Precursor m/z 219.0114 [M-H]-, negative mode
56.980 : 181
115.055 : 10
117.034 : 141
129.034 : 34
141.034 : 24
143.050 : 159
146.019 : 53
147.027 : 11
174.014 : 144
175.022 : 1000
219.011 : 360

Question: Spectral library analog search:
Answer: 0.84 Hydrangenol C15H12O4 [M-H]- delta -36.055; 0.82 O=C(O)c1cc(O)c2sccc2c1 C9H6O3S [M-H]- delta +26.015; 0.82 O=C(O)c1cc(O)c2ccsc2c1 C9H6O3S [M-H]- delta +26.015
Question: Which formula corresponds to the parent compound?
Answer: C11H8O3S
Question: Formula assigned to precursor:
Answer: C11H7O3S-
Question: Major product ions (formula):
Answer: 175.022 C10H7OS-, 174.014 C10H6OS-, 146.019 C9H6S-
Question: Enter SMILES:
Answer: O=C(O)c1ccc(-c2ccc(O)cc2)s1
Question: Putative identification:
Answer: 5-(4-Hydroxyphenyl)thiophene-2-carboxylic Acid
Question: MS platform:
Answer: Orbitrap ID-X
Question: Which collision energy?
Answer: NCE 20/30/60 merged
